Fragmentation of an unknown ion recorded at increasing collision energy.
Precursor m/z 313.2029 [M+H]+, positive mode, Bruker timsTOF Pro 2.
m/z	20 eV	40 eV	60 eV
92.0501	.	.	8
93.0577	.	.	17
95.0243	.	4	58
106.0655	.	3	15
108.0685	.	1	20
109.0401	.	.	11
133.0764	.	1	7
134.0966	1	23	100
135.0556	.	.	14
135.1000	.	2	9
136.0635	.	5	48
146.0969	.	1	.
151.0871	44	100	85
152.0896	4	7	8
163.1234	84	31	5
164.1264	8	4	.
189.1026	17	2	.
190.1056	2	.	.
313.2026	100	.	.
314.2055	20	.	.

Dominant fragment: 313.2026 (C18H25N4O+) at low energy, 134.0966 (C9H12N+) at high energy.
fragments: 189.1026 C11H13N2O+; 163.1234 C10H15N2+; 151.0871 C8H11N2O+; 136.0635 C7H8N2O+; 135.0556 C7H7N2O+; 134.0966 C9H12N+; 108.0685 C6H8N2+; 106.0655 C7H8N+
formula: C18H24N4O
smiles: CC(C)(C)c1n[nH]cc1C(=O)N1CCCC(c2ccccn2)C1
name: 2-[1-(3-tert-butyl-1H-pyrazole-4-carbonyl)piperidin-3-yl]pyridine
